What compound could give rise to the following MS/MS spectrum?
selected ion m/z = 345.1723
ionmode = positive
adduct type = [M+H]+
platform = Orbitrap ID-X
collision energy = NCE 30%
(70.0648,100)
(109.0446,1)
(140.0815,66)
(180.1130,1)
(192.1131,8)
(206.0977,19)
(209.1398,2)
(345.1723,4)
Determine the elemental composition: C18H21FN4O2
Enter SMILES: CN(C)c1ccc(OC2CCN(C(=O)Cc3ccc(F)cc3)C2)nn1
